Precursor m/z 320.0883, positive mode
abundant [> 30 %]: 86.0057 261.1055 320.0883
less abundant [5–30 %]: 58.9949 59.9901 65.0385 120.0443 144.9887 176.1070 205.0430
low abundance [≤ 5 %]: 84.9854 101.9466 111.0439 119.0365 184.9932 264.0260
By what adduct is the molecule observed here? [M+H-H2O]+
Neutral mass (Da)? 337.0919
Anyone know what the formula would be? C15H19N3O2S2
State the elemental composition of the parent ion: C15H18N3OS2+
Mass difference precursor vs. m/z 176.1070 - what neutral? C4H4N2S2
SMILES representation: CCCCOc1cccc(C(=O)NC(=S)NC2=NCCS2)c1
Compound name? N-(3-butoxybenzoyl)-N'-(4,5-dihydro-1,3-thiazol-2-yl)thiourea
Instrument: Orbitrap ID-X, MSn scans merged into one pseudo-MS2
Collision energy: stepped or merged NCE 20/40/45/60
